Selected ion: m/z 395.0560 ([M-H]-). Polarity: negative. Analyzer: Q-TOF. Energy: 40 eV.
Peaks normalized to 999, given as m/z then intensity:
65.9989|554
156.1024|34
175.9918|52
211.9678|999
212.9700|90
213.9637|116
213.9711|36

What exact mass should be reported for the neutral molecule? 396.0644
What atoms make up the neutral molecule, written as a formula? C18H18Cl2N2O4
Determine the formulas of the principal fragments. 211.9678 C9H4Cl2NO-; 175.9918 C9H3ClNO-; 156.1024 C8H14NO2-; 65.9989 C3NO-
Please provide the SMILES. O=C(O)CCC1CCN(C(=O)c2cc(-c3c(Cl)cccc3Cl)on2)CC1
Structure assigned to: 3-{1-[5-(2,6-dichlorophenyl)-1,2-oxazole-3-carbonyl]piperidin-4-yl}propanoic acid
